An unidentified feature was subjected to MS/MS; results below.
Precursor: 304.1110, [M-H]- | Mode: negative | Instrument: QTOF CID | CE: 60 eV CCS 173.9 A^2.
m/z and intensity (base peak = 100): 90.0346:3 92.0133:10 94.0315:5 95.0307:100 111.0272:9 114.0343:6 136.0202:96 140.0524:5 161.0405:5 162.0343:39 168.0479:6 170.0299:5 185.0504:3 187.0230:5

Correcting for [M-H]-, the parent compound comes out at 304.1110 + 1.0073 = 305.1183 Da.
Of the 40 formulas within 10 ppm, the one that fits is C15H16FN3O3 (+2.3 ppm, RDBE 9).
Fragment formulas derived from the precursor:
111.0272 C6H4FO-, loss of C9H11N3O2
95.0307 C6H4F-, loss of C9H11N3O3
Portions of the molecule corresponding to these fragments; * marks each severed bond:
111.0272 *Oc1ccc(F)cc1*
95.0307 *c1ccc(F)cc1*
The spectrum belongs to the C15H16FN3O3 compound COC(=O)c1ccc(NC(C)c2cc(F)ccc2OC)nn1.
